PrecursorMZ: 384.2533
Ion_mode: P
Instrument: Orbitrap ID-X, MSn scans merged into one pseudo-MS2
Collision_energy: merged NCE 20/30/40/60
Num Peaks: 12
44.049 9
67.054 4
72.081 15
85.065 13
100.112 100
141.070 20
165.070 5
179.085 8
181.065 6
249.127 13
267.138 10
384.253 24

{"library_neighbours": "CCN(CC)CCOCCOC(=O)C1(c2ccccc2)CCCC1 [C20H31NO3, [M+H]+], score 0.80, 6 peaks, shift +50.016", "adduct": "[M+H]+", "candidate_formulas": "C24H33NO3 (-0.1 ppm), C22H35F2NS (+0.5 ppm), C19H36F3NOS (-2.5 ppm), C18H39Cl2N3O (-2.6 ppm), C19H33F4NO2 (+3.3 ppm); 16 CHNOPSFCl formulas within 5 ppm", "formula": "C24H33NO3", "class": "Benzenoids > Naphthalenes", "smiles": "c12ccccc1cccc2CC(CC1CCCO1)C(=O)OCCN(CC)CC", "name": "nafronyl"}
